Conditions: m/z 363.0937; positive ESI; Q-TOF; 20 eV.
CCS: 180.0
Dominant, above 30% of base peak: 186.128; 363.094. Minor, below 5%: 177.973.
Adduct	[M+H]+
Candidate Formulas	C9H20Cl2N6O5 (-2.2 ppm), C18H19ClN2O2S (+2.3 ppm), C13H20Cl2N6S (+4.7 ppm), C14H25Cl2FO3S (-5.9 ppm); 129 CHNOPSFCl formulas within 10 ppm
Formula	C18H19ClN2O2S
Groups	sulfonamide; benzene ring; pyridine; pyrrolidine; aryl chloride
Name	6-[(5-chloropyridin-3-yl)sulfonyl]-8-phenyl-6-azaspiro[3.4]octane
Smiles	O=S(=O)(c1cncc(Cl)c1)N1CC(c2ccccc2)C2(CCC2)C1
